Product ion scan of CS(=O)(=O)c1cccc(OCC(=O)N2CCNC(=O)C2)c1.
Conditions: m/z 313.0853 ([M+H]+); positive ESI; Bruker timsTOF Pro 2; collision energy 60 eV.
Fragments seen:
137.006;0.06 (C7H5OS+)|123.044;0.19|106.042;0.06 (C7H6O+)|105.034;0.10 (C7H5O+)|
99.055;0.35 (C4H7N2O+)|95.049;0.06 (C6H7O+)|94.041;0.18 (C6H6O+)|85.052;1.00 (C4H7NO+)|
78.046;0.09 (C6H6+)|77.039;0.12 (C6H5+)|71.061;0.17 (C3H7N2+)|67.053;0.06 (C5H7+)
CCS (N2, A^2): 158.3
